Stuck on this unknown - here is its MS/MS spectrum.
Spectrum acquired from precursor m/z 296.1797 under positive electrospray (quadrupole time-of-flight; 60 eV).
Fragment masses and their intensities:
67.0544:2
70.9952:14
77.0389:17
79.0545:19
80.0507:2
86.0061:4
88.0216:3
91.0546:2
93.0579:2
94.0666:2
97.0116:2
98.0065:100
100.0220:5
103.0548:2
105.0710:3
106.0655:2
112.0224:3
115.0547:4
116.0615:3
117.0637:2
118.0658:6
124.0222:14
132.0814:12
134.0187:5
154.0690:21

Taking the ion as [M+H]+, the neutral mass is 296.1797 - 1.0073 = 295.1724 Da.
The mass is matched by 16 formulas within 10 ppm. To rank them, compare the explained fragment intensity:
C15H25N3OS +2.0 ppm, 99%
C8H22FN9S +7.2 ppm, 82%
C12H23F2N3O3 +5.7 ppm, 71%
C20H22FN -4.1 ppm, 31%
C16H26NO2P +7.8 ppm, 31%
Consensus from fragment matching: C15H25N3OS (+2.0 ppm error, RDBE 5).
Given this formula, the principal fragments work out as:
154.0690 C8H12NS+, loss of C7H14N2O
134.0187 C8H6S+, loss of C7H20N3O
124.0222 C6H6NS+, loss of C9H20N2O
100.0220 C4H6NS+, loss of C11H20N2O
98.0065 C4H4NS+, loss of C11H22N2O
86.0061 C3H4NS+, loss of C12H22N2O
79.0545 C6H7+, loss of C9H19N3OS
The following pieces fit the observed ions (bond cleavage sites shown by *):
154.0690 *c1cnc(C2CCCC2)s1
100.0220 *Cc1cnc(*)s1
98.0065 *Cc1cnc(*)s1
86.0061 *c1cnc(*)s1
Formula C15H25N3OS - structure CC(C)(C)N(CC(N)=O)Cc1cnc(C2CCCC2)s1.
